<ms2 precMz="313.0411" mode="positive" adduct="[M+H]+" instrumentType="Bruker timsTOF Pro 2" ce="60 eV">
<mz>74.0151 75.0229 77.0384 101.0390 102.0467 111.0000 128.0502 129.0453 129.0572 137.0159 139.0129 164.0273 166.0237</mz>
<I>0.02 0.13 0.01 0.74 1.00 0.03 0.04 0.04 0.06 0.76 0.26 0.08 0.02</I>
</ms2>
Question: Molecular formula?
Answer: C13H13ClN2O3S
Question: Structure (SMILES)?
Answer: O=S1(=O)CCCN1Cc1coc(-c2cccc(Cl)c2)n1
